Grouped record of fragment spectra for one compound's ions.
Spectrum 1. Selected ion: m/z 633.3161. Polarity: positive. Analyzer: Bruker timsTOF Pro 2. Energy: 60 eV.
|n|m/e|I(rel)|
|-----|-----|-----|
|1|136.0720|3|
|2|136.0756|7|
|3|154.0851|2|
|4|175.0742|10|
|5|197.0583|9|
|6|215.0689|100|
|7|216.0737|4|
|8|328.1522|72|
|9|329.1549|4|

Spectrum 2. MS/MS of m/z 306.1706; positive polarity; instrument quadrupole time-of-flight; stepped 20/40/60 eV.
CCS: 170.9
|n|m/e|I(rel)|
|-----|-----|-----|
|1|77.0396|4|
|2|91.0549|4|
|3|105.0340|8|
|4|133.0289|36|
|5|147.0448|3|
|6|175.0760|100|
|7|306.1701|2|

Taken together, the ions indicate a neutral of 305.1634 from 633.3161 as [2M+Na]+, 305.1633 from 306.1706 as [M+H]+.
{"formula": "C17H23NO4", "fragments": "from the [M+H]+ precursor, 175.0760 C11H11O2+, 133.0289 C8H5O2+, 105.0340 C7H5O+, 91.0549 C7H7+, 77.0396 C6H5+", "smiles": "CC(C)N(CCC(=O)O)C(=O)c1cccc2c1OC(C)(C)C2"}
